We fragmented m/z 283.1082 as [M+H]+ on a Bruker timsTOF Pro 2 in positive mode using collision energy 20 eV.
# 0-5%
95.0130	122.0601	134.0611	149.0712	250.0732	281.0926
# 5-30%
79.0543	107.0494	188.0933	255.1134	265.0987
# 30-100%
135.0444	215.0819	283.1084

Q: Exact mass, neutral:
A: 282.1004
Q: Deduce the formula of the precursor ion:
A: C16H15N2O3+
Q: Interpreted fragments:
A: 265.0987 C16H13N2O2+; 215.0819 C12H11N2O2+; 107.0494 C7H7O+
Q: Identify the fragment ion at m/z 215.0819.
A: C12H11N2O2+
Q: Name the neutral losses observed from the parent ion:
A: H2O (water) to 265.0987
Q: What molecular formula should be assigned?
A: C16H14N2O3
Q: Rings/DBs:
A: 11
Q: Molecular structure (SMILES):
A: c1(-c2noc(C3CC3c3ccco3)n2)ccc(OC)cc1
